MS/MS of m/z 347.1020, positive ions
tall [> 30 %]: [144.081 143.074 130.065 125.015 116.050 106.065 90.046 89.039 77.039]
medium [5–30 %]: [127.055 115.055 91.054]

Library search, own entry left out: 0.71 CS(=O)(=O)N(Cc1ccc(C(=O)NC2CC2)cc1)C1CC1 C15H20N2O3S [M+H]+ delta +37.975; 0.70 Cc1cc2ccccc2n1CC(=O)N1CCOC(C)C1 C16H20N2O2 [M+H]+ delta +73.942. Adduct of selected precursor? [M+H]+. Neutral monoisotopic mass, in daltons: 346.0945. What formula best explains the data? C15H15ClN6O2. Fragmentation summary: 144.081 C10H10N+, 143.074 C10H9N+, 130.065 C9H8N+, 116.050 C8H6N+, 106.065 C7H8N+, 90.046 C7H6+, 89.039 C7H5+, 77.039 C6H5+. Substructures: amide, benzene ring, aryl chloride. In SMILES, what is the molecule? Cc1noc(Cl)c1CCC(=O)Nc1cccc(Cc2nn[nH]n2)c1. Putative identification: 3-(5-chloro-3-methyl-1,2-oxazol-4-yl)-N-{3-[(2H-1,2,3,4-tetrazol-5-yl)methyl]phenyl}propanamide. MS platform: Bruker timsTOF Pro 2. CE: 60 eV. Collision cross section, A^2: 170.8.
